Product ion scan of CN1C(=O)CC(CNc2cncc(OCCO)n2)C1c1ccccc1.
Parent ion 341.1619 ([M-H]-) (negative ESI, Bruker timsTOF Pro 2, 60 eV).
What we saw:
low (≤ 5 %) | 146.034	94.016 [C4H2N2O-]
mid (5–30 %) | 148.053 [C7H6N3O-]	134.036 [C6H4N3O-]	124.052 [C5H6N3O-]	122.036 [C5H4N3O-]	109.029	83.025
high (> 30 %) | 110.037 [C4H4N3O-]	95.026 [C4H3N2O-]
